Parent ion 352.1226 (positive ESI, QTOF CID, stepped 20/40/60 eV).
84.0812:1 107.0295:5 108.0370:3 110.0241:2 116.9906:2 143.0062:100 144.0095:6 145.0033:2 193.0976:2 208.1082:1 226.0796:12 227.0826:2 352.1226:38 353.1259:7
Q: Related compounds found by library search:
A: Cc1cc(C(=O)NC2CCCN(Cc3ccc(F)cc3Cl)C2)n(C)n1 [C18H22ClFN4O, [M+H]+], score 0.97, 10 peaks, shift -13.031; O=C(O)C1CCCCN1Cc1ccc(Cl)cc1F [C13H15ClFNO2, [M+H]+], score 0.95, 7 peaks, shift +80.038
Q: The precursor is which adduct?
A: [M+H]+
Q: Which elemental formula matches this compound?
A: C17H19ClFN3O2
Q: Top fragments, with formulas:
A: 226.0796 C12H14ClFN+; 143.0062 C7H5ClF+; 107.0295 C7H4F+
Q: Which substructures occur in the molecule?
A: amide, tertiary amine, benzene ring, piperidine, aryl fluoride, aryl chloride
Q: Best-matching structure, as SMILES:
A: Cc1cc(C(=O)NC2CCCN(Cc3ccc(F)cc3Cl)C2)no1
